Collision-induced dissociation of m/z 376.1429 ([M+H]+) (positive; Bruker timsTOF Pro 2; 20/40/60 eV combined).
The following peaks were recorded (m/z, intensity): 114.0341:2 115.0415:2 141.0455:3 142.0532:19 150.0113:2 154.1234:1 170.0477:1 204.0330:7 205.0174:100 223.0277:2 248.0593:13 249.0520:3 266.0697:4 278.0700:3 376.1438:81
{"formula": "C19H22ClN3O3", "smiles": "C1OCCN(C(=O)c2ccn(-c3ccccc3Cl)n2)CC12CCOCC2"}
